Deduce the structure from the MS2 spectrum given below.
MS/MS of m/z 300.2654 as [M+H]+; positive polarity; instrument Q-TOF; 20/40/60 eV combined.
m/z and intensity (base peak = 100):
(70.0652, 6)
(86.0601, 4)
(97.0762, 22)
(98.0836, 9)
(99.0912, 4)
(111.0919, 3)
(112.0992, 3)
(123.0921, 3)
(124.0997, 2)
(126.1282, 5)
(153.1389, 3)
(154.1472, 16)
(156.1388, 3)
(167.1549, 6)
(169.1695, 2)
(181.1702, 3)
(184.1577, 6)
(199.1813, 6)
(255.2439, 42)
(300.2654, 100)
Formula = C16H33N3O2
Rdbe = 2
Groups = amide; alcohol; tertiary amine; piperazine
Smiles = CCCCC(C(N)=O)N1CCN(CC(O)C(C)(C)C)CC1
